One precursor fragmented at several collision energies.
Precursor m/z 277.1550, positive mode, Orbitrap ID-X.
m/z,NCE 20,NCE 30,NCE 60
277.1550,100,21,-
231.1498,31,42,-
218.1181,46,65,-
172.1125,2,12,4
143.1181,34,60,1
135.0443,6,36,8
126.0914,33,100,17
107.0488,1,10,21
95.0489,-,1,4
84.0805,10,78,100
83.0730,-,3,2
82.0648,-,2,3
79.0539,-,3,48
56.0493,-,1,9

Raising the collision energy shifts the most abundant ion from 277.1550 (C15H21N2O3+) to 84.0805 (C5H10N+).
- Which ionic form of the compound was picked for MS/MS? [M+H]+
- Molecular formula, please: C15H20N2O3
- 2D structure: CC(=O)NC1CCCN(C(C(=O)O)c2ccccc2)C1
- Name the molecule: 2-(3-acetamidopiperidin-1-yl)-2-phenylacetic acid
